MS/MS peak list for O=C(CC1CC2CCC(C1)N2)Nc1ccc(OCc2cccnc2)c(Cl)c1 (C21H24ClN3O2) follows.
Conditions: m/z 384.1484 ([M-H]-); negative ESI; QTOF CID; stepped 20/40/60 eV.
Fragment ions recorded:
over 30%: m/z 167.9857	292.0985
5 to 30%: m/z 140.9967	384.1494
Ion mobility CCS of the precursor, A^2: 214.7
